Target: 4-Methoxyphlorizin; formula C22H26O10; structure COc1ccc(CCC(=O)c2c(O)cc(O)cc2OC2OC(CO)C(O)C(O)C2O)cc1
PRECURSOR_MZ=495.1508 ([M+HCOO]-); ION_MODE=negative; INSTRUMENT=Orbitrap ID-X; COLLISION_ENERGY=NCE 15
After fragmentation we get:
|ProductMz|I(rel)|
|:---|:---|
|247.1327|5|
|287.0908|100|
|449.1430|16|
